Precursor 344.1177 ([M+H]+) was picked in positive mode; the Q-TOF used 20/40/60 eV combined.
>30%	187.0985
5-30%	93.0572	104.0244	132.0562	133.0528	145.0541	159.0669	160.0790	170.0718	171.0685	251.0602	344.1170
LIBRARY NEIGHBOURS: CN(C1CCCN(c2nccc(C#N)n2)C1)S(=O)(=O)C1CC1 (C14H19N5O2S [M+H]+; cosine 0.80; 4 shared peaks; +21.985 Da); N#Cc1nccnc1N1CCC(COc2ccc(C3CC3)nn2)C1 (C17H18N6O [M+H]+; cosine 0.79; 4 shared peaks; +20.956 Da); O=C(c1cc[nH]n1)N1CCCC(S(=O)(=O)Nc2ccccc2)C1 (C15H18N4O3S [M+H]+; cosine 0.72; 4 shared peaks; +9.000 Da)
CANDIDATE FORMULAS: C16H17N5O2S (+0.4 ppm), C10H20Cl2FN7O (+4.0 ppm), C13H16ClF2N7 (-5.7 ppm); 68 CHNOPSFCl formulas within 10 ppm
FORMULA: C16H17N5O2S
FRAGMENTS: 251.0602 C10H11N4O2S+; 187.0985 C10H11N4+; 170.0718 C10H8N3+; 159.0669 C8H7N4+; 132.0562 C7H6N3+; 104.0244 C5H2N3+; 93.0572 C6H7N+
SMILES: N#Cc1nccnc1N1CCCC(S(=O)(=O)Nc2ccccc2)C1
